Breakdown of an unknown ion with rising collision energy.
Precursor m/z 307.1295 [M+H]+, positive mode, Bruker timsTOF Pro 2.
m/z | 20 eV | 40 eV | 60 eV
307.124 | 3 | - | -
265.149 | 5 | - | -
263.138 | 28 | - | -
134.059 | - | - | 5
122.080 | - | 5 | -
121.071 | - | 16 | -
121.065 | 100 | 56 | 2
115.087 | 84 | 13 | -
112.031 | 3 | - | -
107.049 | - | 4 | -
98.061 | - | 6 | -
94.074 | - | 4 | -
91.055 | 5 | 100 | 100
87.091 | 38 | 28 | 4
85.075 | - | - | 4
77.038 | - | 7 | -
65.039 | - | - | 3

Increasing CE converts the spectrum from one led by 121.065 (C8H9O+) to one led by 91.055 (C7H7+).
Major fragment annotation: 121.065 C8H9O+, 115.087 C5H11N2O+, 91.055 C7H7+, 87.091 C4H11N2+
Based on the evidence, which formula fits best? C15H18N2O5
Compound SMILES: COc1ccccc1CC(=O)N1CCN(C(=O)C(=O)O)CC1
